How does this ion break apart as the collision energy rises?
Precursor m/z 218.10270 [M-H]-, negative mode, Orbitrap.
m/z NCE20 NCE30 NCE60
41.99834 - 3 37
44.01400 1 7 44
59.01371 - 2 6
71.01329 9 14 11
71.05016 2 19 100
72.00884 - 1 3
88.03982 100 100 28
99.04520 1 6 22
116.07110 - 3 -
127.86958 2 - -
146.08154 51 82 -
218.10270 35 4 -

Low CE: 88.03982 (C3H6NO2-) most intense. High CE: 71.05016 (C4H7O-) most intense.
FORMULA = C9H17NO5
CLASS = Organooxygen compounds / Alcohols and polyols
NP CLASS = Amino acids and Peptides > Small peptides
SMILES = CC(C)(CO)C(O)C(=O)NCCC(=O)O
NAME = pantothenic acid
